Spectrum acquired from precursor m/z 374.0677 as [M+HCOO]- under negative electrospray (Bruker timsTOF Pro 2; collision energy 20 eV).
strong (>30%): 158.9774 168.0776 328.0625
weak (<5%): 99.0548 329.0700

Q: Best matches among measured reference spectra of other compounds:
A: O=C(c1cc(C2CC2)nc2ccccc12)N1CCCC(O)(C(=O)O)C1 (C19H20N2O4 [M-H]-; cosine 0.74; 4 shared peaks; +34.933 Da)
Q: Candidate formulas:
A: C14H17Cl2N3O2 (-0.9 ppm), C12H16ClN5O2S (-5.5 ppm), C11H14F3NO7 (-8.3 ppm); 79 CHNOPSFCl formulas within 10 ppm
Q: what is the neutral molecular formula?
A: C14H17Cl2N3O2
Q: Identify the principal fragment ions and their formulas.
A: 328.0625 C14H16Cl2N3O2-; 168.0776 C7H10N3O2-; 158.9774 C7H5Cl2-
Q: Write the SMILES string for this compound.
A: CC(Cc1ccc(Cl)cc1Cl)NC(=O)N1CCNC(=O)C1
Q: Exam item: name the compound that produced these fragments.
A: N-[1-(2,4-dichlorophenyl)propan-2-yl]-3-oxopiperazine-1-carboxamide
